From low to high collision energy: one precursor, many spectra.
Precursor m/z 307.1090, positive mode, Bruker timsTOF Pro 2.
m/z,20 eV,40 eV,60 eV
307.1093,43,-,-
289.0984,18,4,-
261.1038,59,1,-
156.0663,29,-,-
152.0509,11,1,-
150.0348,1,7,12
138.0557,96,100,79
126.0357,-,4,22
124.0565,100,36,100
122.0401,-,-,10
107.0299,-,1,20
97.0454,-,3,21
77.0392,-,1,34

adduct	[M+H]+
formula	C15H15FN2O4
smiles	c1(C(=O)Nc2ccc(CC(=O)O)c(F)c2)cc(C(C)C)on1
